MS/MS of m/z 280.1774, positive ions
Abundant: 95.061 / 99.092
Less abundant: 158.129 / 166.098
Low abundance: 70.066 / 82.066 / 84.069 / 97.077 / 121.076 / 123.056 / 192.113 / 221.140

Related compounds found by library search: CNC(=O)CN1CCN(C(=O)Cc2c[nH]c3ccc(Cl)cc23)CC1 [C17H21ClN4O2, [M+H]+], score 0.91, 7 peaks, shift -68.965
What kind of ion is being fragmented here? [M+H]+
Monoisotopic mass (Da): 279.1695
Anyone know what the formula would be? C13H21N5O2
SMILES: CNC(=O)CN1CCN(C(=O)Cc2cnn(C)c2)CC1
Any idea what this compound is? N-methyl-2-{4-[2-(1-methyl-1H-pyrazol-4-yl)acetyl]piperazin-1-yl}acetamide
Instrument: Bruker timsTOF Pro 2
Energy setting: 40 eV
CCS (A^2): 167.2
